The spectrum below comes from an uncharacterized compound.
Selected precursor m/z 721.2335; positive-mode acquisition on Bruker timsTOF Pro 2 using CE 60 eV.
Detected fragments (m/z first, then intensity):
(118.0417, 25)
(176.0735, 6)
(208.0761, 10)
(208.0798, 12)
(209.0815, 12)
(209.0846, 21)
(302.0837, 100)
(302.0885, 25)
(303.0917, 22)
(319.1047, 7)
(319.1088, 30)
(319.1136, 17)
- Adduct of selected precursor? [2M+H]+
- Candidate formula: C18H20N2O4S
- Substance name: 4-(acetamidomethyl)-N-[4-(ethanesulfonyl)phenyl]benzamide
- Which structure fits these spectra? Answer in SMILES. CCS(=O)(=O)c1ccc(NC(=O)c2ccc(CNC(C)=O)cc2)cc1
